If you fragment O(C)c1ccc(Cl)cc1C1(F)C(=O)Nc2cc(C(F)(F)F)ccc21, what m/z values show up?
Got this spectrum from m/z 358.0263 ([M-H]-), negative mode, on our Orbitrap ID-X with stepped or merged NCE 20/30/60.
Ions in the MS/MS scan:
358.025 100 C16H9ClF4NO2-
338.019 22 C16H8ClF3NO2-
41.998 14 CNO-
322.995 7 C15H5ClF3NO2-
307.000 3 C15H5ClF3NO-
302.042 2 C16H7F3NO2-
282.983 2
